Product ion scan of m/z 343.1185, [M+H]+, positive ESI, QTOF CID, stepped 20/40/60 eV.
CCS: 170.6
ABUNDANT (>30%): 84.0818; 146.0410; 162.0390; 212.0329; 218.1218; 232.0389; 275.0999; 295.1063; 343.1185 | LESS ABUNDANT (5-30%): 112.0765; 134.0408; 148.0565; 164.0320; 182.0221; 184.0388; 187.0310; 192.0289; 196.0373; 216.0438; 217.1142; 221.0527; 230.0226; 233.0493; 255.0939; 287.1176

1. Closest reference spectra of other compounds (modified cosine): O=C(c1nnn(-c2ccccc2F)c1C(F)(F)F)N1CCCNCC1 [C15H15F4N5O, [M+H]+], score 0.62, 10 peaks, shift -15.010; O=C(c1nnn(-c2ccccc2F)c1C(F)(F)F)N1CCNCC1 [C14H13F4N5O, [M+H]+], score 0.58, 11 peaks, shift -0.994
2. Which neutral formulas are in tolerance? C16H19FO7 (-0.8 ppm), C15H14F4N4O (+2.5 ppm), C14H16F2N4O4 (-8.0 ppm); 80 CHNOPSFCl formulas within 10 ppm
3. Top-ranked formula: C15H14F4N4O
4. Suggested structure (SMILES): c1cc(F)ccc1-n1nnc(C(=O)N2CCCCC2)c1C(F)(F)F
